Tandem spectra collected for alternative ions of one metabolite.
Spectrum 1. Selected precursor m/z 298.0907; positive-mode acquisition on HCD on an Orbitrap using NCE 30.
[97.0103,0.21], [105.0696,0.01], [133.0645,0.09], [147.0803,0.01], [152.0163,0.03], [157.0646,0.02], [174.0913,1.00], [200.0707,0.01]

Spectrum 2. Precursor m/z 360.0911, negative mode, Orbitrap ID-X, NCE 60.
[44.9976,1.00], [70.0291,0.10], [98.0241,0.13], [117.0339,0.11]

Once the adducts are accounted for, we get 315.0940 from 298.0907 as [M+H-H2O]+; 315.0929 from 360.0911 as [M+HCOO]-.
Formula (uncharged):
C17H17NO3S
Exercise: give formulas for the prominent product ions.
from the [M+H-H2O]+ precursor, 174.0913 C11H12NO+, 133.0645 C9H9O+, 97.0103 C5H5S+
Report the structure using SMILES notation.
CC(O)(CNC(=O)Cc1ccsc1)c1cc2ccccc2o1
